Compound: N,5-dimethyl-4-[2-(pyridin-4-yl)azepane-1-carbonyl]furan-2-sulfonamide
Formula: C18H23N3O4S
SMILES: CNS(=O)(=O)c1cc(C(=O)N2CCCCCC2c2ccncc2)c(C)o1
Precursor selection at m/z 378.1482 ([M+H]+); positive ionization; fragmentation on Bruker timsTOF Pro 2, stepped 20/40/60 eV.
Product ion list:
80.049 13 C5H6N+
93.057 3 C6H7N+
106.065 5 C7H8N+
107.062 4
109.029 2 C6H5O2+
118.065 4 C8H8N+
119.070 2
130.065 3 C9H8N+
132.079 4 C9H10N+
133.078 4
147.093 4 C9H11N2+
160.112 3 C11H14N+
175.124 28 C11H15N2+
176.131 16 C11H16N2+
202.017 30 C7H8NO4S+
378.149 100 C18H24N3O4S+
CCS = 188.3
